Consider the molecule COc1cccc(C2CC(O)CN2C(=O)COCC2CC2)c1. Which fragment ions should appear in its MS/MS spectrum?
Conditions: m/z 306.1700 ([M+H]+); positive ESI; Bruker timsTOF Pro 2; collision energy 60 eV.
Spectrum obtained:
msms = {68.0496: (7, "C4H6N+"), 77.0383: (7, "C6H5+"), 79.0538: (3, "C6H7+"), 86.0595: (11, "C4H8NO+"), 91.0548: (13, "C7H7+"), 103.0543: (6, "C8H7+"), 105.0707: (4, "C8H9+"), 115.0544: (36, "C9H7+"), 116.0620: (51, "C9H8+"), 127.0547: (57, "C10H7+"), 128.0617: (31, "C10H8+"), 129.0694: (14, "C10H9+"), 141.0705: (7, "C11H9+"), 144.0575: (100, "C10H8O+"), 159.0806: (9, "C11H11O+")}
Collision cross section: 171.7
